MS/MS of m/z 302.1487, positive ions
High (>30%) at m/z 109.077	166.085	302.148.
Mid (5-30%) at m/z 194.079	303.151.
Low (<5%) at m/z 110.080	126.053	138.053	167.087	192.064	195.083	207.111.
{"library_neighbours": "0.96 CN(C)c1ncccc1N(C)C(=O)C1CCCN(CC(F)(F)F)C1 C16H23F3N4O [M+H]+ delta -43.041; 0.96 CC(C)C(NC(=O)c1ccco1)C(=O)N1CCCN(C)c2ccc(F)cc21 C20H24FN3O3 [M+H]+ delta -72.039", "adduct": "[M+H]+", "formula": "C14H18F3N3O", "smiles": "c1ccc(N(C)C(=O)C2CCCN(CC(F)(F)F)C2)cn1", "instrument": "Bruker timsTOF Pro 2", "collision_energy": "20 eV"}
